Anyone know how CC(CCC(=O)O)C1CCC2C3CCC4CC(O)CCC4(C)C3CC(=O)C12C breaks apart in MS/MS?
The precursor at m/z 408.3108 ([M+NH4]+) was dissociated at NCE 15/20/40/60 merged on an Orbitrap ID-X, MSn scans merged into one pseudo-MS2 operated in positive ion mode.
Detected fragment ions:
strong (>30%): 145.1011 [C11H13+] 309.2578 [C23H33+] 373.2739 [C24H37O3+] 355.2630 [C24H35O2+] 391.2847 [C24H39O4+] 81.0697 [C6H9+]
medium (5-30%): 107.0854 [C8H11+] 149.1324 [C11H17+] 199.1483 [C15H19+] 93.0697 [C7H9+] 95.0854 [C7H11+] 147.1168 [C11H15+] 105.0698 [C8H9+] 159.1168 [C12H15+] 109.1010 [C8H13+] 119.0854 [C9H11+] 133.1011 [C10H13+] 67.0541 [C5H7+] 201.1640 [C15H21+] 121.1010 [C9H13+]
